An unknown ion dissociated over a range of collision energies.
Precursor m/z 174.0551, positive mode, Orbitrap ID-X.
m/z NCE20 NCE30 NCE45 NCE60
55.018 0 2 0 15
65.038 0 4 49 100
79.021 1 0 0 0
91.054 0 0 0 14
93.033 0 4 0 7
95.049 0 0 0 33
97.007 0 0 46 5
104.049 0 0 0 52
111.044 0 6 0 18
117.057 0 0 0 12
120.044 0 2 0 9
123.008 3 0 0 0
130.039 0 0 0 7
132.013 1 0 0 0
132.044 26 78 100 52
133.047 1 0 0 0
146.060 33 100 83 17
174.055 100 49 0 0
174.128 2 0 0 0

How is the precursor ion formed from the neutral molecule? [M+H-H2O]+. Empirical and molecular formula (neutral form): C10H9NO3. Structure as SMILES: C(=O)(O)CCc1nc2ccccc2o1.
